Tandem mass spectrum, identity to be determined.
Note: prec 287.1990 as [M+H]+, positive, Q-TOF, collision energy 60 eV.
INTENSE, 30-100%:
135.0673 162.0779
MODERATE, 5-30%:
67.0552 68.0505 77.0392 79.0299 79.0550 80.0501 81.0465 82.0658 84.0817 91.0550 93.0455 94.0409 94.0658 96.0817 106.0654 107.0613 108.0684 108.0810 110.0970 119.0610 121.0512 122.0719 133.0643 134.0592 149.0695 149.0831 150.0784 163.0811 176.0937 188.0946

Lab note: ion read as [M+H]+, so M = 287.1990 - 1.0073 = 286.1917 Da.
10 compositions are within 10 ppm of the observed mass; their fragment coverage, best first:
C15H22N6 +3.9 ppm, 97%
C14H26N2O4 +8.6 ppm, 77%
C12H23FN6O 0.0 ppm, 43%
C12H26N6S -7.8 ppm, 39%
C14H27ClN4 -2.4 ppm, 27%
We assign C15H22N6, which fits the MS/MS peaks best (+3.9 ppm; RDBE = 8).
Annotated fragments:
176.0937 C8H10N5+, loss of C7H13N
162.0779 C7H8N5+, loss of C8H15N
150.0784 C6H8N5+, loss of C9H15N
135.0673 C6H7N4+, loss of C9H16N2
134.0592 C6H6N4+, loss of C9H17N2
82.0658 C5H8N+, loss of C10H15N5
80.0501 C5H6N+, loss of C10H17N5
79.0550 C6H7+, loss of C9H16N6
77.0392 C6H5+, loss of C9H18N6
Likely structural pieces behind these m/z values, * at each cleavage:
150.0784 *N(*)c1ccc2nc(C)nn2n1
135.0673 *c1ccc2nc(C)nn2n1
134.0592 *c1ccc2nc(C)nn2n1
Verdict: Cc1nc2ccc(N3CCCC(C4CCNC4)C3)nn2n1 (formula C15H22N6).
